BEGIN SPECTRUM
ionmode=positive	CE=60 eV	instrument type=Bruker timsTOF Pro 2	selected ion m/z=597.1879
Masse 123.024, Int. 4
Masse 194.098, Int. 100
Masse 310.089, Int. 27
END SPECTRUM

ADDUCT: [2M+Na]+
FORMULA: C13H18FNO3S
PRECURSOR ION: C26H36F2N2NaO6S2+
SMILES: c1ccc(F)cc1C(=O)N(C)C(C)CS(=O)(=O)CC
NAME: N-[1-(ethanesulfonyl)propan-2-yl]-3-fluoro-N-methylbenzamide
